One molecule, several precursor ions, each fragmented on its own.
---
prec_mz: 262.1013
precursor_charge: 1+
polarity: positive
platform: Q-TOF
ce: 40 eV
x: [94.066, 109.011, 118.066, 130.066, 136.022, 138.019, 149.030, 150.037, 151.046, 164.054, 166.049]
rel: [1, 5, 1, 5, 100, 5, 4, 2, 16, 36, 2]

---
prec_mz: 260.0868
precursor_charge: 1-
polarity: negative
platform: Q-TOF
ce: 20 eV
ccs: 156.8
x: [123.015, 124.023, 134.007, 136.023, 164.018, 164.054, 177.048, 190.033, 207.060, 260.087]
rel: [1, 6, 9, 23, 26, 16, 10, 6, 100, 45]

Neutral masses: 261.0940 from 262.1013 as [M+H]+, 261.0941 from 260.0868 as [M-H]-.
FORMULA: C13H15N3OS
FRAGMENTS: from the [M-H]- precursor, 207.060 C10H11N2OS-; 177.048 C9H9N2S-; 164.054 C9H10NS-; 164.018 C8H6NOS-; 136.023 C7H6NS-
NAME: N-(2-cyanoethyl)-2-(3,4-dihydro-2H-1,4-benzothiazin-4-yl)acetamide
SMILES: N#CCCNC(=O)CN1CCSc2ccccc21
